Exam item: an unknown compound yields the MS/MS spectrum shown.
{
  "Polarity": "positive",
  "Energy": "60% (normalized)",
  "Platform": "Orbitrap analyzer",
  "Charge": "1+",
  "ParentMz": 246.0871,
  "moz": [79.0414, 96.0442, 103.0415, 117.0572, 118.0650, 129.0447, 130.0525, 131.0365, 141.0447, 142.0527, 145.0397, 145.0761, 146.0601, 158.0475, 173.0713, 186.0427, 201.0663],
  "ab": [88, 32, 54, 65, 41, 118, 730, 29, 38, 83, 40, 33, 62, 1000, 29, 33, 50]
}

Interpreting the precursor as [M+H]+ gives M = 246.0871 - 1.0073, i.e. 245.0798 Da.
Even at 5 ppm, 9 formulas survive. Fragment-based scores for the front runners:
C10H13F2N3S 0.0 ppm, 40%
C12H11N3O3 -0.9 ppm, 100%
C7H12ClN7O +2.6 ppm, 53%
No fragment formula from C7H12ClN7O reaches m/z 142.0527, yet C12H11N3O3 explains it as C9H6N2+.
Fragment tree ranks C12H11N3O3 first (-0.9 ppm, RDBE 9).
Key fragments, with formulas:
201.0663 C11H9N2O2+, loss of formamide (or NH3 + CO) (CH3NO)
186.0427 C10H6N2O2+, loss of C2H6NO
158.0475 C9H6N2O+, loss of C3H6NO2
145.0761 C9H9N2+, loss of C3H3NO3
142.0527 C9H6N2+, loss of C3H6NO3
141.0447 C9H5N2+, loss of C3H7NO3
96.0442 C5H6NO+, loss of C7H6N2O2
79.0414 C5H5N+, loss of C7H7N2O3
Likely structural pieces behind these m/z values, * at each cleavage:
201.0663 *c1cc(OC)c(O)c(-c2ccccn2)n1
186.0427 *Oc1cc(*)nc(-c2ccccn2)c1O
79.0414 *c1ccccn1
Compound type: Organoheterocyclic compounds > Pyridines and derivatives > Bipyridines and oligopyridines
Identified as Dipyrimicin B (C12H11N3O3); SMILES: COc1cc(C(N)=O)nc(-c2ccccn2)c1O
